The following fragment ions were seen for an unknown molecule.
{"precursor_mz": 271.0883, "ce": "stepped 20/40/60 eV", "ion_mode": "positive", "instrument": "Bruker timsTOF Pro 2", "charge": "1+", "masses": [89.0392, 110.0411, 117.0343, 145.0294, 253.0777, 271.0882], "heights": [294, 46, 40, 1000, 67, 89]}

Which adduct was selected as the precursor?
[M+H]+
Which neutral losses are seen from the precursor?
H2O (water) to 253.0777
So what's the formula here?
C15H11FN2O2
Identify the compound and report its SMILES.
C(=O)(NCc1ncccc1F)c1coc2ccccc12
